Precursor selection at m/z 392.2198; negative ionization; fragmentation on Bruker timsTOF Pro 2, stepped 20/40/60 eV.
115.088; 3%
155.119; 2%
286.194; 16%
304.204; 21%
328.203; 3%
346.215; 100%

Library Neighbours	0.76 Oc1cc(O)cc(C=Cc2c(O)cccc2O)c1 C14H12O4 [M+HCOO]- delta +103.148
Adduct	[M+HCOO]-
Neutral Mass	347.2209
Formula	C19H29N3O3
Smiles	CC(=O)NC(C(=O)NCC1CC(O)CN1Cc1ccccc1)C(C)C
